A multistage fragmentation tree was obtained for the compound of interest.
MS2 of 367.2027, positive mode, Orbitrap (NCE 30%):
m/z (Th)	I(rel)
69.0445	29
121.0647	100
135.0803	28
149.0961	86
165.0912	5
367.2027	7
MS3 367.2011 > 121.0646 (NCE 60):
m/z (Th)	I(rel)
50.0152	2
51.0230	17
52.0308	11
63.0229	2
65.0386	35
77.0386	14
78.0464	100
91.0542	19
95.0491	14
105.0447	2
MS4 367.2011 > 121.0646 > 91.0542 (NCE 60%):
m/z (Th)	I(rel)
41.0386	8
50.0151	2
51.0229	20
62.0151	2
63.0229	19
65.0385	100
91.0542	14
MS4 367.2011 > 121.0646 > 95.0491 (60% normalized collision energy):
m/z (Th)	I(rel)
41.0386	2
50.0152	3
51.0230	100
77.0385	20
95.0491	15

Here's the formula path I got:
C22H27N2O3+ -(C14H18N2O2)-> C8H9O+ -(CH2O)-> C7H7+
C22H27N2O3+ -(C14H18N2O2)-> C8H9O+ -(C2H2)-> C6H7O+
{"adduct": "[M+H]+", "formula": "C22H26N2O3", "class": "Benzene and substituted derivatives / Benzylethers", "smiles": "COc1ccc(CCCOC(Cn2ccnc2)c2ccc(OC)cc2)cc1"}
